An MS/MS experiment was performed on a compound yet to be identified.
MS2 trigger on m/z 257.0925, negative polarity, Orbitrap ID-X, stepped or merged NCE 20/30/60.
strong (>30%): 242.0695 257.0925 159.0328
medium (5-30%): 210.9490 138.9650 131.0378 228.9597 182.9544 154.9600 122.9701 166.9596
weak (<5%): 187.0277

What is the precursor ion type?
[M-H]-
What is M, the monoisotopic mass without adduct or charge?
258.1004
What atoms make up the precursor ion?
C14H13N2O3-
Annotate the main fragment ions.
242.0695 C13H10N2O3-, 187.0277 C10H5NO3-, 159.0328 C9H5NO2-, 131.0378 C8H5NO-
What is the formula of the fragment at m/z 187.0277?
C10H5NO3-
Losses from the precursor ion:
CH3 (a methyl radical) to 242.0695
Chemical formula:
C14H14N2O3
Total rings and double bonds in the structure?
9
Moieties:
amide, methoxy, benzene ring, pyridine
Structure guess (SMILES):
COc1ccc2[nH]c(=O)c(C(=O)NC3CC3)cc2c1
